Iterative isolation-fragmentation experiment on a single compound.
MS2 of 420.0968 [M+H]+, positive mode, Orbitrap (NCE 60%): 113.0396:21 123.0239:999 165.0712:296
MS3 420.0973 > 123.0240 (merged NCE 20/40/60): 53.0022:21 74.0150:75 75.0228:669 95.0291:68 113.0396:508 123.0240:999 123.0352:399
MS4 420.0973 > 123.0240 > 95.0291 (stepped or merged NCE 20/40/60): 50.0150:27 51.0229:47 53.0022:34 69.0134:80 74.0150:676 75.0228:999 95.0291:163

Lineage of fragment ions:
C21H24BrFNO2+ -(C14H20BrNO)-> C7H4FO+ -(CO)-> C6H4F+
1. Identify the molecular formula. C21H23BrFNO2
2. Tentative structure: O=C(CCCN1CCC(O)(c2ccc(Br)cc2)CC1)c1ccc(F)cc1
3. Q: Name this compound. bromperidol
